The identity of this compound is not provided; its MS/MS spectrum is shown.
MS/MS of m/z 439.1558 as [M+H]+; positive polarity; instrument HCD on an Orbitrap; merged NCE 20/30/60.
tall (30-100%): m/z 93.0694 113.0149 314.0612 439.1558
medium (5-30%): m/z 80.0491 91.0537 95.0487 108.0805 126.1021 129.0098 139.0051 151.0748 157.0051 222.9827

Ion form [M+H]+; neutral M computed as 439.1558 - 1.0073 = 438.1485.
Mass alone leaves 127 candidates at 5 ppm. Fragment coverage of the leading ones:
C16H17F3N10O2 -0.6 ppm, 90%
C18H20F6N4O2 -1.2 ppm, 90%
C16H25F2N4O6P +1.2 ppm, 93%
C20H27ClN4O3S -1.6 ppm, 100%
Best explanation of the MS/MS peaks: C20H27ClN4O3S (-1.6 ppm, RDBE 9).
Fragment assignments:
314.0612 C14H17ClNO3S+, loss of C6H11N3
129.0098 C6H6ClO+, loss of C14H22N4O2S
126.1021 C6H12N3+, loss of C14H16ClNO3S
113.0149 C6H6Cl+, loss of C14H22N4O3S
108.0805 C7H10N+, loss of C13H18ClN3O3S
93.0694 C7H9+, loss of C13H19ClN4O3S
91.0537 C7H7+, loss of C13H21ClN4O3S
80.0491 C5H6N+, loss of C15H22ClN3O3S
Annotated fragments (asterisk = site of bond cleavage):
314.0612 *C1CC2CCC(C1)N2S(=O)(=O)c1cc(Cl)ccc1OC
129.0098 *Oc1ccc(Cl)cc1*
126.1021 *n1cc(C(C)(C)C)nn1
113.0149 *c1ccc(Cl)cc1*
Taken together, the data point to COc1ccc(Cl)cc1S(=O)(=O)N1C2CCC1CC(n1cc(C(C)(C)C)nn1)C2 (C20H27ClN4O3S).
